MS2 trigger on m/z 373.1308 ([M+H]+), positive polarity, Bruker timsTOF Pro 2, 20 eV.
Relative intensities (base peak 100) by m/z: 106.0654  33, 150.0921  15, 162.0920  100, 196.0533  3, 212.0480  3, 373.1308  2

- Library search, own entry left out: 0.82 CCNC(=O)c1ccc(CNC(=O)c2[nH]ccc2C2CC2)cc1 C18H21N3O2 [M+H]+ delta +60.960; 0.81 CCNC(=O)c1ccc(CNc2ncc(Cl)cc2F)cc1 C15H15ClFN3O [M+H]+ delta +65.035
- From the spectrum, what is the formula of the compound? C20H21ClN2O3
- Structure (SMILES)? CCNC(=O)c1ccc(CNC(=O)Cc2cc(Cl)cc3c2OCC3)cc1
- Chemical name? 4-{[2-(5-chloro-2,3-dihydro-1-benzofuran-7-yl)acetamido]methyl}-N-ethylbenzamide
